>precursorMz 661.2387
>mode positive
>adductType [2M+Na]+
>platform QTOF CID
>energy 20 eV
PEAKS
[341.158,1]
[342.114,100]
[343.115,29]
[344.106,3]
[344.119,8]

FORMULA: C17H21NO3S
